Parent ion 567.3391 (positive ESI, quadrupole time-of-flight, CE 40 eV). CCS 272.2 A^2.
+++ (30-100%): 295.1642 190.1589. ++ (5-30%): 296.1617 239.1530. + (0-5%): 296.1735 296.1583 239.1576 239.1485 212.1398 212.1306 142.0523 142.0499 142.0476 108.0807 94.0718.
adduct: [2M+Na]+
neutral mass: 272.1749
formula: C14H20N6
smiles: n12nnnc1ccc(N(CC1CCCCC1)C1CC1)n2
name: N-(cyclohexylmethyl)-N-cyclopropyl-[1,2,3,4]tetrazolo[1,5-b]pyridazin-6-amine
